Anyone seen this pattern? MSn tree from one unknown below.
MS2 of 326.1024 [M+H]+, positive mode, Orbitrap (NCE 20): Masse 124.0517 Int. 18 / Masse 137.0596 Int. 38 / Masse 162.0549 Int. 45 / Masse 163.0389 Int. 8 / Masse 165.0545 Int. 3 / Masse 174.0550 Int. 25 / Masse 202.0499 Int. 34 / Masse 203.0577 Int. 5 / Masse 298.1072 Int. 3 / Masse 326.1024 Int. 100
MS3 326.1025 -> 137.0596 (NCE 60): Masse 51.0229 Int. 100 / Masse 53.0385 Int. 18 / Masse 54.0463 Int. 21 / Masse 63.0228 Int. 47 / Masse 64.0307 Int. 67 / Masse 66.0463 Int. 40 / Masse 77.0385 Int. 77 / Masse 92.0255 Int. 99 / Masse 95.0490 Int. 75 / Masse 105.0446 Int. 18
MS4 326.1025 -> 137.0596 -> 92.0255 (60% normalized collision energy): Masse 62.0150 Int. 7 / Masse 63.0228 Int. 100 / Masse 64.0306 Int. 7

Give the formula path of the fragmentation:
C18H16NO5+ -(C10H7NO3)-> C8H9O2+ -(C2H5O)-> C6H4O+
FORMULA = C18H15NO5
SMILES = COc1ccc(OCC(=O)Nc2cc(=O)oc3ccccc23)cc1
NAME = 2-(4-methoxyphenoxy)-N-(2-oxo-2H-chromen-4-yl)acetamide
